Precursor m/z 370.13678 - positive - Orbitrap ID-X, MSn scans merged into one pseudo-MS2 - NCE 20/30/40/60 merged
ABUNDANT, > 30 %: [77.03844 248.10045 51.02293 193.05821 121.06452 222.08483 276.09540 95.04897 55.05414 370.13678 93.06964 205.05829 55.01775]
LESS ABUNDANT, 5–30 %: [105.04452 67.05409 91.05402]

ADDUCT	[M+H]+
FORMULA	C17H18F3N3O3
PRECURSOR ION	C17H19F3N3O3+
FRAGMENTS	248.10045 C10H13F3N3O+, 193.05821 C7H8F3N2O+, 121.06452 C8H9O+, 77.03844 C6H5+, 51.02293 C4H3+
SMILES	FC(F)(F)c1nnc(C2CCCN(C(=O)C(C)Oc3ccccc3)C2)o1
